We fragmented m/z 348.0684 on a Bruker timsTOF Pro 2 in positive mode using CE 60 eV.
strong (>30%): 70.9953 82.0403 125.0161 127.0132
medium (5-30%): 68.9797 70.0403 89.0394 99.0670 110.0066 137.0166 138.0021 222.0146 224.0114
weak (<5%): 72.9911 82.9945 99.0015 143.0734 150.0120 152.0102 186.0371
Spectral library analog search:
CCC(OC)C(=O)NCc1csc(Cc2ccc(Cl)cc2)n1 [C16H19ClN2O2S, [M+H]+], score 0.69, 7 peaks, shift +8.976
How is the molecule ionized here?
[M+H]+
Possible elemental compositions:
C15H14ClN5OS (+1.1 ppm), C14H14N5O2PS (+1.6 ppm), C9H15F2N3O7S (+3.6 ppm), C10H14N5O7P (-5.6 ppm), C10H14FN7O2S2 (-6.7 ppm); 101 CHNOPSFCl formulas within 10 ppm
Molecular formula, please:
C15H14ClN5OS
Which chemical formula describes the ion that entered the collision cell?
C15H15ClN5OS+
Fragment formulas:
125.0161 C5H5N2S+; 110.0066 C5H4NS+; 99.0670 C3H7N4+; 82.0403 C3H4N3+; 70.0403 C2H4N3+
Loss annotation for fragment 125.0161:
C10H10ClN3O
Proposed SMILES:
O=C(Cc1csc(Cc2cccc(Cl)c2)n1)NCc1nnc[nH]1
